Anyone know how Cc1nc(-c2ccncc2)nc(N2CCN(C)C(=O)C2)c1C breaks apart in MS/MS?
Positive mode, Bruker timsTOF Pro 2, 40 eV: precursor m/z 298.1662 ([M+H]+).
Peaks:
data <- data.frame(productMz = c(105.045, 133.076, 145.076, 159.092, 184.088, 185.094, 186.103, 199.103, 211.098, 212.106, 213.114, 225.114, 227.129, 241.130, 242.142, 298.167),
  intensity = c(18, 10, 21, 7, 12, 7, 48, 9, 19, 7, 65, 13, 81, 16, 7, 100),
  annotation = c("C6H5N2+", "C8H9N2+", "C9H9N2+", NA, "C11H10N3+", NA, "C11H12N3+", NA, "C12H11N4+", NA, "C12H13N4+", "C13H13N4+", "C13H15N4+", NA, "C13H16N5+", "C16H20N5O+"))
